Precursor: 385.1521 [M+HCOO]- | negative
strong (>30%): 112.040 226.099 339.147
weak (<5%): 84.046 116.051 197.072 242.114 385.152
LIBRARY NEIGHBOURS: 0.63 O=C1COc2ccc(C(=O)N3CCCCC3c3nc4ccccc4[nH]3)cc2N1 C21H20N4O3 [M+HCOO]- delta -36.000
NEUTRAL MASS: 340.1535
FORMULA: C18H20N4O3
FRAGMENTS: 339.147 C18H19N4O3-; 226.099 C13H12N3O-; 112.040 C5H6NO2-
GROUPS: amide; lactam; nitrile; benzene ring
SMILES: CNC(=O)C1CC(=O)N(C2CN(C(=O)Cc3cccc(C#N)c3)C2)C1
INSTRUMENT: Bruker timsTOF Pro 2
COLLISION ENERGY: 20 eV
CCS: 193.4
